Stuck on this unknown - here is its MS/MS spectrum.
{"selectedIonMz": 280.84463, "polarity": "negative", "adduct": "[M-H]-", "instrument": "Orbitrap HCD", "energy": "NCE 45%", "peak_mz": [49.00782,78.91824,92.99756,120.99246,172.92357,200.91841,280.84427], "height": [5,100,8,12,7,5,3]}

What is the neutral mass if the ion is [M-H]-? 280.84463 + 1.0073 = 281.8519 Da.
The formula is C6H4Br2O3 (-2.9 ppm, RDBE 4).
Fragment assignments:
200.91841 C6H2BrO3-, loss of hydrogen bromide (BrH)
172.92357 C5H2BrO2-, loss of CHBrO
120.99246 C6HO3-, loss of Br2H2
92.99756 C5HO2-, loss of CH2Br2O
78.91824 Br-, loss of C6H3BrO3; bromide
So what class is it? Benzenoids > Phenols
Which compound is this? 2,4-dibromobenzene-1,3,5-triol, C6H4Br2O3, SMILES Oc1cc(O)c(Br)c(O)c1Br.
